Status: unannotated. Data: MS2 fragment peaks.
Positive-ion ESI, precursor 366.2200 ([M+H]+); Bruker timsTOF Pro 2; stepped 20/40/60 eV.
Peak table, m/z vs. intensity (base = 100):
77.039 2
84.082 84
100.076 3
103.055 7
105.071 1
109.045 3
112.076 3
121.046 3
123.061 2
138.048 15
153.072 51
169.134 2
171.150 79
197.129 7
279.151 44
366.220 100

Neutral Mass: 365.2115
Fragments: 279.151 C15H20FN2O2+, 171.150 C9H19N2O+, 153.072 C9H10FO+, 100.076 C5H10NO+, 84.082 C5H10N+
Formula: C19H28FN3O3
Smiles: COc1ccc(CCNC(=O)N2CCCC2CN2CCOCC2)cc1F
